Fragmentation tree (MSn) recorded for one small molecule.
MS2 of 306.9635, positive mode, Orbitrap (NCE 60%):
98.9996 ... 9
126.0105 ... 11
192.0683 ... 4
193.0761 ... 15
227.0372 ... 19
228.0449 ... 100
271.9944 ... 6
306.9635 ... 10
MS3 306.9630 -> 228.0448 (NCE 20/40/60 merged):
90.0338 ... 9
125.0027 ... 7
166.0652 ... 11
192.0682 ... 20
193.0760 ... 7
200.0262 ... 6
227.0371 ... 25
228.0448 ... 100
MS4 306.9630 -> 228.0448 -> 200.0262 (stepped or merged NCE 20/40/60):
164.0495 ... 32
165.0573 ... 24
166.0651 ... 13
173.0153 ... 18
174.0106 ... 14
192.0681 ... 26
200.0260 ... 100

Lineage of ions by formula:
C13H9BrClN2+ -(Br)-> C13H9ClN2+ -(CH2N)-> C12H7ClN+
adduct	[M+H]+
formula	C13H8BrClN2
smiles	Clc1ccc2nc(-c3cccc(Br)c3)[nH]c2c1
